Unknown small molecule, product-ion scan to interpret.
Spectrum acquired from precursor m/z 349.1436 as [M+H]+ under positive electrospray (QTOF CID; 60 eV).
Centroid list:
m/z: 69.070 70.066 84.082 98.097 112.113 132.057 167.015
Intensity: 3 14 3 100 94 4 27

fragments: 112.113 C7H14N+, 98.097 C6H12N+, 70.066 C4H8N+
formula: C17H21ClN4O2
smiles: COc1ccc(-c2cn(CC(=O)N3CCC(C)CC3)nn2)c(Cl)c1
